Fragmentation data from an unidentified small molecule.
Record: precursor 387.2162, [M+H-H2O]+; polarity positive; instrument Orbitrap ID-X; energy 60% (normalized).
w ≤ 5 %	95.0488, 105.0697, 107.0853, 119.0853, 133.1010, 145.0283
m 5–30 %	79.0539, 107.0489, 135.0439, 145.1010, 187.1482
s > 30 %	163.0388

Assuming [M+H-H2O]+, subtracting the adduct gives 387.2162 + 17.0033 = 404.2195 Da for the neutral.
Within 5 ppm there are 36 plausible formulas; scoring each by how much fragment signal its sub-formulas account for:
C21H34F2O3S -0.5 ppm, 98%
C23H32O6 -1.0 ppm, 100%
C17H33N4O5P +1.6 ppm, 98%
In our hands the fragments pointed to C23H32O6: -1.0 ppm, RDBE 8.
Main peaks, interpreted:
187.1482 C14H19+, loss of C9H12O5
163.0388 C9H7O3+, loss of C14H24O2
145.1010 C11H13+, loss of C12H18O5
135.0439 C8H7O2+, loss of C15H24O3
119.0853 C9H11+, loss of C14H20O5
107.0489 C7H7O+, loss of C16H24O4
79.0539 C6H7+, loss of C17H24O5
Substructures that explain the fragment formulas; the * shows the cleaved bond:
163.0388 *Cc1c(O)cc(CO)c(C=O)c1*
Identified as Mer NF5003B (C23H32O6); SMILES: CC1CCC2C(C)(C)C(O)C(O)CC2(C)C12Cc1c(O)cc(CO)c(C=O)c1O2
A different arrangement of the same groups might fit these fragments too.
